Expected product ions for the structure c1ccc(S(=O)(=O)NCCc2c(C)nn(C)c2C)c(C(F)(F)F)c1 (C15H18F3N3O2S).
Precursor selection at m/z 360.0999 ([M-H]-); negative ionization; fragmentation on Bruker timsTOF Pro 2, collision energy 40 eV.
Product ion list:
91.981 8
134.040 2
141.002 9
145.027 100
147.048 4
150.103 2
160.039 8
161.023 7
166.065 3
180.069 3
208.989 28
221.096 6
224.000 8
236.119 3
256.125 6
290.096 22
360.100 3
CCS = 176.6
